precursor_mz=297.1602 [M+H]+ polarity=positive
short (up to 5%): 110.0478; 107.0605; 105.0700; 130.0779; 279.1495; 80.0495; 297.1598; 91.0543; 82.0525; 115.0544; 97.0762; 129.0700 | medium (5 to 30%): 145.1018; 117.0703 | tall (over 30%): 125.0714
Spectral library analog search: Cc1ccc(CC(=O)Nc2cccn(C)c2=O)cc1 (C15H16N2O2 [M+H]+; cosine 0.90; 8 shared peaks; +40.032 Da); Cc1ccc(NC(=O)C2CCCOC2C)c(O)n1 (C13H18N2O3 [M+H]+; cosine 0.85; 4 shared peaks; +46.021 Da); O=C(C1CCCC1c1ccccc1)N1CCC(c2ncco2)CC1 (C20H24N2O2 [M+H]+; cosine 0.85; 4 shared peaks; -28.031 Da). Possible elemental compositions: C10H22ClFN6O (+0.5 ppm), C11H20N8S (-0.8 ppm), C18H20N2O2 (+1.5 ppm), C13H26FO4P (-7.9 ppm), C14H26ClFO3 (-8.5 ppm); 25 CHNOPSFCl formulas within 10 ppm. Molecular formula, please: C18H20N2O2. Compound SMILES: c12ccc(CC(=O)Nc3cccn(C)c3=O)cc1CCCC2. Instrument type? Bruker timsTOF Pro 2. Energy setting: stepped 20/40/60 eV. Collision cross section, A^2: 173.0.
